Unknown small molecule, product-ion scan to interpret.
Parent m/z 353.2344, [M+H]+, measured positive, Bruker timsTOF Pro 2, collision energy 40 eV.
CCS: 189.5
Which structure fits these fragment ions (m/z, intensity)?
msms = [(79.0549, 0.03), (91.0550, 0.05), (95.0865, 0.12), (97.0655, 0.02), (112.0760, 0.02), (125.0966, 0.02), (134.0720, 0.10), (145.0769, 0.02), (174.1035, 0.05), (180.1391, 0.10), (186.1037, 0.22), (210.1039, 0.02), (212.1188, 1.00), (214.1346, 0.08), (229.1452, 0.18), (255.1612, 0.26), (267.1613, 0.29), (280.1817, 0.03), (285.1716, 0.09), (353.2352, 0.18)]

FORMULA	C21H28N4O
SMILES	c1ccc(Cc2nnc3n2CC(NC2CCOC4(CCC4)C2)CC3)cc1
